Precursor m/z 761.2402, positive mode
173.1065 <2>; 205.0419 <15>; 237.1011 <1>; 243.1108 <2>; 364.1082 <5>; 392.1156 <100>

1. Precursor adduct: [2M+Na]+
2. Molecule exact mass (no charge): 369.1259
3. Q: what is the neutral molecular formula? C18H19N5O2S
4. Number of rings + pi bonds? 12
5. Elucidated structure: Cc1cccc(-n2cc(C(=O)N3CCOCC3c3nc(C)cs3)nn2)c1
6. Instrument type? Bruker timsTOF Pro 2
7. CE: 60 eV
8. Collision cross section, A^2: 266.4
